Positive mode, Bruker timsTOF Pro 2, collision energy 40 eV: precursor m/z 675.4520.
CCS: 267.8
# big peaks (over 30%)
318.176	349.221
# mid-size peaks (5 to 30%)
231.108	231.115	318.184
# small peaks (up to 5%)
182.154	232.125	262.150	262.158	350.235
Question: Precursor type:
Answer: [2M+Na]+
Question: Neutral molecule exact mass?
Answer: 326.2318
Question: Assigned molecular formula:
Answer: C16H30N4O3
Question: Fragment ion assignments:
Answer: 349.221 C16H30N4NaO3+
Question: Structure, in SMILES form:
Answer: CNC(=O)NC(=O)C(C)NCC1(N2CCOCC2)CCCCC1
